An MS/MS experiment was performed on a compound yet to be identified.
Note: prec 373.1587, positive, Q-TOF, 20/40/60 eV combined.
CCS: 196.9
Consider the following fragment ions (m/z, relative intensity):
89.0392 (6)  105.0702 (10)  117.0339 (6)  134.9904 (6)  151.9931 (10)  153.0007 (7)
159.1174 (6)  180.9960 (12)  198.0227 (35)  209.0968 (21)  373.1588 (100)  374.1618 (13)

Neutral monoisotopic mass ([M+H]+): 373.1587 - 1.0073 = 372.1514 Da
Note: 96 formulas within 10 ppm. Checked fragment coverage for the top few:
C18H18F2N6O +1.1 ppm, 63%
C17H25FN2O4S -1.3 ppm, 74%
C20H24N2O3S +1.8 ppm, 90%
C12H20N8O6 +2.3 ppm, 57%
C16H23F2N4O2P -3.3 ppm, 63%
Fragment-based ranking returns C20H24N2O3S; error = +1.8 ppm, RDBE = 10.
The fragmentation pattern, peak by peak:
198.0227 C8H8NO3S+, loss of C12H17N
180.9960 C8H5O3S+, loss of C12H20N2
153.0007 C7H5O2S+, loss of C13H20N2O
151.9931 C7H4O2S+, loss of C13H21N2O
134.9904 C7H3OS+, loss of C13H22N2O2
117.0339 C8H5O+, loss of C12H20N2O2S
105.0702 C8H9+, loss of C12H16N2O3S
Structure: Cc1ccc(C2CC(C)N(C(=O)c3cc(C)ccc3S(N)(=O)=O)C2)cc1 (C20H24N2O3S).
Isomers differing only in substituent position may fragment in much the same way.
